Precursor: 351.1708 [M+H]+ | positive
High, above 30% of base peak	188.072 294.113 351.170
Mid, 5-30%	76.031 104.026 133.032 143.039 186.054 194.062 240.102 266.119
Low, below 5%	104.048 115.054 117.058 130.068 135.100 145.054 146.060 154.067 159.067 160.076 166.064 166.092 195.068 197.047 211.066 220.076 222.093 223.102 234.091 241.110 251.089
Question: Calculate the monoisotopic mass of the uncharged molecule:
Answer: 350.1630
Question: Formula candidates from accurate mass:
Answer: C14H28ClN4O2P (-0.9 ppm), C21H22N2O3 (+1.4 ppm), C9H22F4N8S (+3.1 ppm), C21H22F4 (-6.4 ppm); 56 CHNOPSFCl formulas within 10 ppm
Question: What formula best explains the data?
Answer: C21H22N2O3
Question: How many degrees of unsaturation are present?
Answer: 12
Question: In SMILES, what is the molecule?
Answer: CC1(C)CN(C(=O)c2cccc(C(=O)NC3CC3)c2)c2ccccc2O1
Question: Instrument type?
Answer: Bruker timsTOF Pro 2
Question: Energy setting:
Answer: stepped 20/40/60 eV
Question: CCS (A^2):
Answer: 189.2
